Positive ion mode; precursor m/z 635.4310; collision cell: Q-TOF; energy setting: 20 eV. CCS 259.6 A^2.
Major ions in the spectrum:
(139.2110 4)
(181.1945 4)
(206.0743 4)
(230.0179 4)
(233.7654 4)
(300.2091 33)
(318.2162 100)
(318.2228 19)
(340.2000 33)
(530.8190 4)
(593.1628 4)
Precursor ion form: [2M+H]+. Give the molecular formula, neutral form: C18H27N3O2. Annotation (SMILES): CCNc1cc(C(=O)N2CCCC2C2CCCCC2O)ccn1.
